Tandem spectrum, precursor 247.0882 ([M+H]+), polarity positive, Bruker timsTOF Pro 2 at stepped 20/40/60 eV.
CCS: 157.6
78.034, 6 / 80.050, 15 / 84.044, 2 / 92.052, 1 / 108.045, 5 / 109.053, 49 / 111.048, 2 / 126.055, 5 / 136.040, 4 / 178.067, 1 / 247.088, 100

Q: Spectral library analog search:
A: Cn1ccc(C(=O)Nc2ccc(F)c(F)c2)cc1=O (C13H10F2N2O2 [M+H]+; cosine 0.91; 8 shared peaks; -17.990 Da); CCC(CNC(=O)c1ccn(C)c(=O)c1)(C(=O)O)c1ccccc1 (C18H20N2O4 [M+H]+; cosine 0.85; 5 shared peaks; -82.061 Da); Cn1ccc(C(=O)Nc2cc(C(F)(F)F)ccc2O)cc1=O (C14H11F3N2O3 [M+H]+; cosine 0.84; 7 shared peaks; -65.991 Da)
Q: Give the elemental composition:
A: C13H11FN2O2
Q: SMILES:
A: Cn1ccc(C(=O)Nc2ccc(F)cc2)cc1=O
